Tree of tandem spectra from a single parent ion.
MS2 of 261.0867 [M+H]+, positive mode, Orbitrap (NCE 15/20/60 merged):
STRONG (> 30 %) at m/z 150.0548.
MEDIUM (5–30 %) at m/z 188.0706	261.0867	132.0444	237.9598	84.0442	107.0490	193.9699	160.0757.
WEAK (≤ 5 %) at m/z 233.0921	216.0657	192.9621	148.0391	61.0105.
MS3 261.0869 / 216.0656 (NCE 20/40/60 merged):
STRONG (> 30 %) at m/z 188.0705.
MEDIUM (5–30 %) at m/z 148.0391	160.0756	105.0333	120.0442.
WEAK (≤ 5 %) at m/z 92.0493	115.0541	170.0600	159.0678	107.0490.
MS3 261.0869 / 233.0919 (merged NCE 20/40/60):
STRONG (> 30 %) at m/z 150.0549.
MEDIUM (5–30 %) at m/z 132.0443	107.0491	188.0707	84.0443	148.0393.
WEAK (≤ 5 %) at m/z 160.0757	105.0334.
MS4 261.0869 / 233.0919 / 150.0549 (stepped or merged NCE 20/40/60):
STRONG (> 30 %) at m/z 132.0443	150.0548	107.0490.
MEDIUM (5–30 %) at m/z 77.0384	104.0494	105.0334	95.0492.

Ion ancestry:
C13H13N2O4+, minus CH3NO gives C12H10NO3+
C13H13N2O4+, minus CO gives C12H13N2O3+, minus C4H5NO gives C8H8NO2+
1. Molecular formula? C13H12N2O4
2. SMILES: O=C1CCC(N2Cc3ccc(O)cc3C2=O)C(=O)N1
